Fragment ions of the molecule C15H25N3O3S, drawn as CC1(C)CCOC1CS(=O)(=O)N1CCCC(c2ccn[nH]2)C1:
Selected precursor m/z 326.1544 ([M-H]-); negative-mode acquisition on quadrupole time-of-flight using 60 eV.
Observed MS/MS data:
80.0382 40
81.0462 470
93.0463 58
106.0537 65
121.0764 68
148.0879 164
150.1032 999
Ion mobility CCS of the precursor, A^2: 172.6
